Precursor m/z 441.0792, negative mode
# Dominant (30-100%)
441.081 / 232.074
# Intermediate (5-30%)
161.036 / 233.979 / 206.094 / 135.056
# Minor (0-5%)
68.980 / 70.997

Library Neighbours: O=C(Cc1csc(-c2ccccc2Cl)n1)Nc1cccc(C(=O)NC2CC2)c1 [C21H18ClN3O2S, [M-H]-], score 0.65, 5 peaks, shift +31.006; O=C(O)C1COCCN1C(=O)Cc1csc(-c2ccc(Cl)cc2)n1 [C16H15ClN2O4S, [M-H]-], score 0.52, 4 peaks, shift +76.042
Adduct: [M-H]-
Formula: C21H19ClN4O3S
Fragments: 233.979 C11H5ClNOS-; 206.094 C10H12N3O2-; 161.036 C8H5N2O2-; 135.056 C7H7N2O-
Smiles: NC(=O)CCNC(=O)c1cccc(NC(=O)Cc2csc(-c3ccccc3Cl)n2)c1
Name: 3-[(3-{2-[2-(2-chlorophenyl)-1,3-thiazol-4-yl]acetamido}phenyl)formamido]propanamide
Instrument: Bruker timsTOF Pro 2
Collision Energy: stepped 20/40/60 eV
Ccs: 210.8
